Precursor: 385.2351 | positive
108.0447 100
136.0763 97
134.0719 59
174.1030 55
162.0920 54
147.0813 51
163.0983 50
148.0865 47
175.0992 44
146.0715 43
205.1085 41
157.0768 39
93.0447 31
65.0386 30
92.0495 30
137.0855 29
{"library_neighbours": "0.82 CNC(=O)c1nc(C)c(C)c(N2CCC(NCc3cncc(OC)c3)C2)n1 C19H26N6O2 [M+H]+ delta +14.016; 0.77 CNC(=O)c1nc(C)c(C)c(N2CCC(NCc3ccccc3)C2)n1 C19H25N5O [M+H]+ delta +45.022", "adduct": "[M+H]+", "neutral_mass": "384.2274", "formula": "C20H28N6O2", "fragments": "175.0992 C9H11N4+, 174.1030 C10H12N3+, 163.0983 C8H11N4+, 162.0920 C10H12NO+, 148.0865 C8H10N3+, 136.0763 C8H10NO+, 134.0719 C7H8N3+, 108.0447 C6H6NO+", "groups": "amide, secondary amine, pyridine, pyrrolidine, pyrimidine", "smiles": "CCOc1cncc(CNC2CCN(c3nc(C(=O)NC)nc(C)c3C)C2)c1", "name": "4-[(3R)-3-{[(5-ethoxypyridin-3-yl)methyl]amino}pyrrolidin-1-yl]-N,5,6-trimethylpyrimidine-2-carboxamide", "instrument": "Bruker timsTOF Pro 2", "collision_energy": "60 eV", "ccs": "195.5"}
